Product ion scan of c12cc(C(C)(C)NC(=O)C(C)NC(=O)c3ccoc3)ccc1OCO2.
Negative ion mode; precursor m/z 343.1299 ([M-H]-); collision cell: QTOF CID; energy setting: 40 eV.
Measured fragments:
mz	Relative intensity (%)	Annotation
67.0196	81	C4H3O-
91.0190	37	C6H3O-
93.0341	18	C6H5O-
94.0299	60	C5H4NO-
108.0456	20	C6H6NO-
110.0242	27	C5H4NO2-
112.0272	28
113.0355	39	C4H5N2O2-
120.0452	19	C7H6NO-
121.0296	100	C7H5O2-
133.0637	13
134.0605	17	C8H8NO-
136.0409	33	C7H6NO2-
138.0552	12	C7H8NO2-
164.0333	29	C8H6NO3-
249.1237	15	C13H17N2O3-
249.1268	11
275.1037	73	C14H15N2O4-
295.0719	24	C16H11N2O4-
325.1177	11	C18H17N2O4-
